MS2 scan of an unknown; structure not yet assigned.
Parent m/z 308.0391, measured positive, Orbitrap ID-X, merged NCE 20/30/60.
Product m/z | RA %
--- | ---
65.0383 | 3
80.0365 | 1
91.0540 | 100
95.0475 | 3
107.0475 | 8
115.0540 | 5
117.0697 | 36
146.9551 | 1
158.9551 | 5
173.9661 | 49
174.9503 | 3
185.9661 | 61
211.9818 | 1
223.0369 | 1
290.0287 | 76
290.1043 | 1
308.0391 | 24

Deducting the [M+H]+ adduct from the precursor gives 308.0391 - 1.0073 = 307.0318 Da.
The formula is C13H14BrN3O (-0.7 ppm, RDBE 8).
Fragment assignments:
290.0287 C13H13BrN3+, loss of water (H2O)
185.9661 C5H5BrN3+, loss of C8H10O
173.9661 C4H5BrN3+, loss of C9H10O
117.0697 C9H9+, loss of C4H6BrN3O
91.0540 C7H7+, loss of C6H8BrN3O; benzyl/tropylium
Proposed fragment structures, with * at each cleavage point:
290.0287 *C(CNc1ncc(Br)cn1)Cc1ccccc1
185.9661 *CNc1ncc(Br)cn1
173.9661 *Nc1ncc(Br)cn1
117.0697 *CC(*)Cc1ccccc1
It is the C13H14BrN3O compound drawn as c1nc(NCC(O)Cc2ccccc2)ncc1Br.
